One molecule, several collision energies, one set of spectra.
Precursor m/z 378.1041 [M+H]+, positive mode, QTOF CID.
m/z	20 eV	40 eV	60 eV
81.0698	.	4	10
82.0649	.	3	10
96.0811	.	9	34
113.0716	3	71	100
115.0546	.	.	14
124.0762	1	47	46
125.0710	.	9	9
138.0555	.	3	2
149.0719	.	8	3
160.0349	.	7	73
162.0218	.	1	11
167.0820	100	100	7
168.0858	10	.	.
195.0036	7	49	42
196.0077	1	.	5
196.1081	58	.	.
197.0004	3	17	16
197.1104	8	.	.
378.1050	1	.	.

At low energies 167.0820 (C8H11N2O2+) dominates the spectrum; 113.0716 (C5H9N2O+) does so at high energies.
Q: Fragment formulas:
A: 196.1081 C9H14N3O2+; 195.0036 C10H8ClS+; 167.0820 C8H11N2O2+; 160.0349 C10H8S+; 124.0762 C7H10NO+; 113.0716 C5H9N2O+; 96.0811 C6H10N+; 82.0649 C5H8N+
Q: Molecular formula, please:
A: C18H20ClN3O2S
Q: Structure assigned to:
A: N-[(5-chloro-3-methyl-1-benzothiophen-2-yl)methyl]-8-oxo-2,7-diazaspiro[4.4]nonane-2-carboxamide
Q: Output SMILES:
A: Cc1c(CNC(=O)N2CCC3(CNC(=O)C3)C2)sc2ccc(Cl)cc12
